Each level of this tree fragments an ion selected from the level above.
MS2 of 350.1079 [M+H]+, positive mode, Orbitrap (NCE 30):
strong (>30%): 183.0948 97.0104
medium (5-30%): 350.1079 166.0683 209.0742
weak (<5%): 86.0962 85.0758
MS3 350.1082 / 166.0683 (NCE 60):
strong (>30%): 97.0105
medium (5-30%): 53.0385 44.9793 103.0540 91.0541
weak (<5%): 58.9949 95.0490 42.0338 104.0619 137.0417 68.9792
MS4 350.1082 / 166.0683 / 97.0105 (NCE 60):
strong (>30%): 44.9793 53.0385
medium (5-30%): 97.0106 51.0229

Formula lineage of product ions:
C17H21ClN3OS+, minus C8H9ClN2O gives C9H12NS+, minus C4H7N gives C5H5S+
Formula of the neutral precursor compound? C17H20ClN3OS. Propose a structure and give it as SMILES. O=C(NCc1ccc(Cl)cc1)NC1CCN(Cc2ccsc2)C1.
